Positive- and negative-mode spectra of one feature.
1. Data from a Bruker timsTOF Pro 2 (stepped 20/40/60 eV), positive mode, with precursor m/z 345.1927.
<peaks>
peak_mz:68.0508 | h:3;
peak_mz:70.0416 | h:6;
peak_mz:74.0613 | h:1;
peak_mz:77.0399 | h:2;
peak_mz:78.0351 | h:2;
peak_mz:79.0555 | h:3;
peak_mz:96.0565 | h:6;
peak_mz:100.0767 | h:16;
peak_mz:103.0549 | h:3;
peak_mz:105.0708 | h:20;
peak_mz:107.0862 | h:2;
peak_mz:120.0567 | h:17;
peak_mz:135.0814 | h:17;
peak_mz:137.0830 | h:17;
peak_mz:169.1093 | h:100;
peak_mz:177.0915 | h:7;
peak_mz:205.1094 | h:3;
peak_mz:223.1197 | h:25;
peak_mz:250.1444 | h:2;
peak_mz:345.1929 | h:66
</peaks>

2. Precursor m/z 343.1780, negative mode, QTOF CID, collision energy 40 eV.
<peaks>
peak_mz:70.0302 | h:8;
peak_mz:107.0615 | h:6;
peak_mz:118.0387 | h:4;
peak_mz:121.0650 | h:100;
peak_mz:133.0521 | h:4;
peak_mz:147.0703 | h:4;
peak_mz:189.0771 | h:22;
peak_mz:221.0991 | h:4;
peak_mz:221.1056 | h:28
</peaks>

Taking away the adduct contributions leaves 344.1854 from 345.1927 as [M+H]+, 344.1853 from 343.1780 as [M-H]-.
1. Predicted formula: C18H24N4O3
2. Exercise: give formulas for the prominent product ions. from the [M+H]+ precursor, 223.1197 C10H15N4O2+, 169.1093 C7H13N4O+, 137.0830 C6H9N4+, 135.0814 C9H11O+, 105.0708 C8H9+
3. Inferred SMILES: C1C(OC)CC(c2ncn[nH]2)N1C(=O)CCOc1ccc(C)cc1C
